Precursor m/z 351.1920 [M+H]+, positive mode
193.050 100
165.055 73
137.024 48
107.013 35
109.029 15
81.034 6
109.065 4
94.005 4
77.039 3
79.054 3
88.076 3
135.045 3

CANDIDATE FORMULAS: C11H26N8O3S (-0.4 ppm), C18H26N2O5 (+1.6 ppm), C17H29F2O3P (+7.1 ppm); 44 CHNOPSFCl formulas within 10 ppm
FORMULA: C18H26N2O5
FRAGMENTS: 193.050 C10H9O4+, 165.055 C9H9O3+, 137.024 C7H5O3+, 109.029 C6H5O2+, 107.013 C6H3O2+
DIAGNOSTIC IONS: 135.045 = methylenedioxybenzyl or methoxybenzoyl, 77.039 = phenyl
GROUPS: amide, methoxy, tertiary amine, benzene ring, morpholine
SMILES: COc1cc(C(=O)NCC(C)(C)N2CCOCC2)cc2c1OCCO2
INSTRUMENT: Bruker timsTOF Pro 2
COLLISION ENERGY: 60 eV
CCS: 187.7
